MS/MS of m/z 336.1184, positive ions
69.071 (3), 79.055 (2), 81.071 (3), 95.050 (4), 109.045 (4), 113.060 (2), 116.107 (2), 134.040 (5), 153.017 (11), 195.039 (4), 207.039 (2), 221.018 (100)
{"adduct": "[M+H]+", "formula": "C16H18FN3O2S", "smiles": "CC(C)(O)C1CN(C(=O)Nc2ncc(-c3ccccc3F)s2)C1", "instrument": "Bruker timsTOF Pro 2", "collision_energy": "40 eV", "ccs": "182.7"}
